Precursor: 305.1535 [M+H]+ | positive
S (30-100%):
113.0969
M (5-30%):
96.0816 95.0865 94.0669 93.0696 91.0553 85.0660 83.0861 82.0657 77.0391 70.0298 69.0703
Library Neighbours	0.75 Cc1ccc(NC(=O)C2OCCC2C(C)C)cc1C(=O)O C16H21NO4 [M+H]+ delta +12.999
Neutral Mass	304.1457
Candidate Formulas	C13H22ClFN4O (-1.3 ppm), C13H24N2O4S (+1.8 ppm), C16H20F4O (+3.9 ppm), C15H25ClO4 (+6.9 ppm), C13H21FN2O5 (+9.1 ppm); 29 CHNOPSFCl formulas within 10 ppm
Formula	C13H24N2O4S
Groups	sulfone; urea
Smiles	CN(CCC1CCOCC1)C(=O)N1CCS(=O)(=O)CC1
Instrument	Bruker timsTOF Pro 2
Collision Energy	60 eV
Ccs	170.6
